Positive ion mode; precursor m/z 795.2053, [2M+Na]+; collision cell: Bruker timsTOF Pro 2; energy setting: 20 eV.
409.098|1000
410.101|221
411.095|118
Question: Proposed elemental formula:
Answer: C15H22N4O4S2
Question: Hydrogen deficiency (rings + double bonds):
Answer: 7
